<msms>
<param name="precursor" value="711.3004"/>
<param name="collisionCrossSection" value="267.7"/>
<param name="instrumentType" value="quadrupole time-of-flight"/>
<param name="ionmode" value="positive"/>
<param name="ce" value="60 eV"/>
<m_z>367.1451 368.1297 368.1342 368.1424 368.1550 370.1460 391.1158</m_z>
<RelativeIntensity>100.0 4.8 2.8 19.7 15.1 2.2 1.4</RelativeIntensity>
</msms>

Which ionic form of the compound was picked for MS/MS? [2M+Na]+. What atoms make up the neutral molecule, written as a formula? C19H24N2O2S. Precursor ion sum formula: C38H48N4NaO4S2+.
